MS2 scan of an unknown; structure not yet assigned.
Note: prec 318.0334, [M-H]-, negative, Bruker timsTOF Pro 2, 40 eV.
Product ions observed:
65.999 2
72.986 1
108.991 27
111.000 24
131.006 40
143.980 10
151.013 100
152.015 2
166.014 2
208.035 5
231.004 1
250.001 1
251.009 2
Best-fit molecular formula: C12H9F4N3OS. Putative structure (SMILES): O=C(CC(F)(F)F)Nc1nnc(Cc2ccc(F)cc2)s1. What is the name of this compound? 3,3,3-trifluoro-N-{5-[(4-fluorophenyl)methyl]-1,3,4-thiadiazol-2-yl}propanamide.
